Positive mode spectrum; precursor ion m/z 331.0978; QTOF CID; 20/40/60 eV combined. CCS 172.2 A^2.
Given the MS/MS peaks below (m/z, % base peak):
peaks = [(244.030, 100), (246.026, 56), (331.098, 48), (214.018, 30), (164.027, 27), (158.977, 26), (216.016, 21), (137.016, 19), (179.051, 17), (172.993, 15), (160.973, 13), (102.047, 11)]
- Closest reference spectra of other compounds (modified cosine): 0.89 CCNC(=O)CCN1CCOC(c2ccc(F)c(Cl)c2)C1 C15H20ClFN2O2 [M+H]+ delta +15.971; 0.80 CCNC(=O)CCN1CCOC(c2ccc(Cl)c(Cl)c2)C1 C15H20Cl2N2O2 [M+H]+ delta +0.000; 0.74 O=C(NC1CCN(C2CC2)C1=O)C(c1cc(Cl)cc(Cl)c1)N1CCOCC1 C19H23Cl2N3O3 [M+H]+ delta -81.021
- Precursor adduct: [M+H]+
- Formulas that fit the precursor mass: C15H20Cl2N2O2 (+1.0 ppm), C12H8F2N10 (+1.1 ppm), C12H17F3O7 (-6.4 ppm), C11H18N6O2S2 (-8.3 ppm), C14H11FN6O3 (+8.7 ppm); 85 CHNOPSFCl formulas within 10 ppm
- Candidate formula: C15H20Cl2N2O2
- For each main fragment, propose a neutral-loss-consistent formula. 244.030 C11H12Cl2NO+; 214.018 C10H10Cl2N+; 172.993 C8H7Cl2+; 164.027 C9H7ClN+; 158.977 C7H5Cl2+; 137.016 C8H6Cl+; 102.047 C8H6+
- Annotation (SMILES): CN(C)C(=O)CCN1CCOC(c2ccc(Cl)c(Cl)c2)C1
